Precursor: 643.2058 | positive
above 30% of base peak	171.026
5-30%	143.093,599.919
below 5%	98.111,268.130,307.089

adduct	[2M+H]+
formula	C14H15F4NO3
fragments	171.026 C8H5F2O2+
groups	amide; alcohol; methoxy; benzene ring; piperidine; aryl fluoride
name	1-(2,6-difluoro-4-methoxybenzoyl)-4-(difluoromethyl)piperidin-4-ol
smiles	COc1cc(F)c(C(=O)N2CCC(O)(C(F)F)CC2)c(F)c1
instrument	Bruker timsTOF Pro 2
collision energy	60 eV
ccs	230.4
